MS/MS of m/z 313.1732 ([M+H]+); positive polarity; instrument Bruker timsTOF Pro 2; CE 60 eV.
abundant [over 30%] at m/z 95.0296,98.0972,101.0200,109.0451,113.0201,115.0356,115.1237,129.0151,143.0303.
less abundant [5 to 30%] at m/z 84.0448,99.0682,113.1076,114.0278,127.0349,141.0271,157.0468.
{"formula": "C16H22F2N2O2", "smiles": "CC1CN(C(=O)CCCOc2ccc(F)cc2F)CC(C)N1"}
